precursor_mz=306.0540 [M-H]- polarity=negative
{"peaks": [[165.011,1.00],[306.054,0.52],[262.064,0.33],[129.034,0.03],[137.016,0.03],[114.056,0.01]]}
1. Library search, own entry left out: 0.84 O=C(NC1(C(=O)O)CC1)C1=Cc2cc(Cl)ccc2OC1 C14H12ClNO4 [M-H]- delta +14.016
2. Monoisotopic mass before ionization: 307.0611
3. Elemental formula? C15H14ClNO4
4. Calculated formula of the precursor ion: C15H13ClNO4-
5. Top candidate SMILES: O=C(O)C1CCN(C(=O)C2=Cc3cc(Cl)ccc3OC2)C1
6. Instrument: Bruker timsTOF Pro 2
7. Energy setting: 20/40/60 eV combined
8. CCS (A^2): 250.7
